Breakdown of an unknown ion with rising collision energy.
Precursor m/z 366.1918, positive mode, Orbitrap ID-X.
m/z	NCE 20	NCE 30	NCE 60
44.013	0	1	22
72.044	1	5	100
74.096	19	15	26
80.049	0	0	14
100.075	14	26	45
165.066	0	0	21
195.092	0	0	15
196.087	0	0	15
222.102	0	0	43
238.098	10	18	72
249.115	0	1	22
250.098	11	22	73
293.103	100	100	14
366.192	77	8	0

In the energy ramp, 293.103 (C16H13N4O2+) starts as the base peak and 72.044 (C3H6NO+) ends as it.
1. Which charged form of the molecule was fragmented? [M+H]+
2. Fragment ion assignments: 293.103 C16H13N4O2+, 250.098 C15H12N3O+, 249.115 C15H13N4+, 238.098 C14H12N3O+, 222.102 C14H12N3+, 196.087 C12H10N3+, 100.075 C5H10NO+, 80.049 C5H6N+
3. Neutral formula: C20H23N5O2
4. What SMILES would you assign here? CCN(CC)C(=O)N1CCc2nc3cc(-c4ccccc4)[nH]n3c(=O)c2C1
